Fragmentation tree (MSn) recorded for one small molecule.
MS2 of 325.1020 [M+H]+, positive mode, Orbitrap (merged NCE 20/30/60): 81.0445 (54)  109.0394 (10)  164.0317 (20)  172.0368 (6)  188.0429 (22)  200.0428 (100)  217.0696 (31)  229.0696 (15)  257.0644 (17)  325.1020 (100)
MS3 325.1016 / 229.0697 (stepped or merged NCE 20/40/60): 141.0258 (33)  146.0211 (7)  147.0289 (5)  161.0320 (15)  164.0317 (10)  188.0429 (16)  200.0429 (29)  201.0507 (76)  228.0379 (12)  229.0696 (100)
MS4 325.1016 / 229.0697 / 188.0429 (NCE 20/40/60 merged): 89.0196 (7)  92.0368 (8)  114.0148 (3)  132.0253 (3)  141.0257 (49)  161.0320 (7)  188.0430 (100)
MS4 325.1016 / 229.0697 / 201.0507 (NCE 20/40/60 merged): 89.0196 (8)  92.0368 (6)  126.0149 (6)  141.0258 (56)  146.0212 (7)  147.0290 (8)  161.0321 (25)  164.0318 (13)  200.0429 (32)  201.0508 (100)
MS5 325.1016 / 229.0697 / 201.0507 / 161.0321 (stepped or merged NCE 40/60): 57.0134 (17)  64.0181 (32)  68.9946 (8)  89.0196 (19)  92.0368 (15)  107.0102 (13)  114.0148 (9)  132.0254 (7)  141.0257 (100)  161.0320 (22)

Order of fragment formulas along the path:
C13H12F3N6O+, minus C4H4N2O gives C9H8F3N4+, minus C2H3N gives C7H5F3N3+
C13H12F3N6O+, minus C4H4N2O gives C9H8F3N4+, minus CH2N gives C8H6F3N3+, minus C2H2N gives C6H4F3N2+
FORMULA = C13H11F3N6O
SMILES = O=C(Cn1ccnc1)NCc1nnc2cc(C(F)(F)F)ccn12
